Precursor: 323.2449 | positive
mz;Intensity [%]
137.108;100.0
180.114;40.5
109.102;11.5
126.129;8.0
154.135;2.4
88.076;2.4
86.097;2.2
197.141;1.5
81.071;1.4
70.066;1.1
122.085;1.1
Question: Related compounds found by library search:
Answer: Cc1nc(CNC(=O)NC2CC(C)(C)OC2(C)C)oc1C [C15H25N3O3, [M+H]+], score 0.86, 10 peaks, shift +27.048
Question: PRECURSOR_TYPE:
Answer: [M+H]+
Question: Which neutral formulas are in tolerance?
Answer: C17H30N4O2 (+2.3 ppm), C16H35ClN2O2 (-3.4 ppm), C12H31ClN8 (+5.0 ppm), C10H27FN10O (+7.1 ppm); 11 CHNOPSFCl formulas within 10 ppm
Question: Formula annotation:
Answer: C17H30N4O2
Question: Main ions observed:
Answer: 180.114 C9H14N3O+, 137.108 C8H13N2+, 126.129 C8H16N+, 109.102 C8H13+
Question: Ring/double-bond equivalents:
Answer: 5
Question: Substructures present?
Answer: urea, pyrazole
Question: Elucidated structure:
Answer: Cc1nn(C)c(C)c1CCNC(=O)NC1CC(C)(C)OC1(C)C
Question: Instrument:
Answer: Bruker timsTOF Pro 2
Question: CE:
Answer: 40 eV
Question: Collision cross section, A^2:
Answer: 181.0
